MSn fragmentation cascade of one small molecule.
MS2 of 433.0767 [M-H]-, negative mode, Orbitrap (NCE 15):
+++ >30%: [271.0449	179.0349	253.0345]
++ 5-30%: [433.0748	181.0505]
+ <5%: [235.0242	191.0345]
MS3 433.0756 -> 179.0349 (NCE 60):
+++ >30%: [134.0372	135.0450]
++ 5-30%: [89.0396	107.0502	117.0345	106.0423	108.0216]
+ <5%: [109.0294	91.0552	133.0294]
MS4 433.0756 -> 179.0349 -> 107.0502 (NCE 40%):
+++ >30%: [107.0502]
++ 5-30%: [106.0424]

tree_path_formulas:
C20H17O11- -(C11H10O7)-> C9H7O4- -(C2O3)-> C7H7O-
Formula	C20H18O11
Np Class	Shikimates and Phenylpropanoids > Phenylpropanoids (C6-C3)
Smiles	O=C(C=Cc1ccc(O)c(O)c1)OC(C(=O)O)C(O)(Cc1ccc(O)c(O)c1)C(=O)O
Name	Fukinolic acid
Main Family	Ranunculaceae
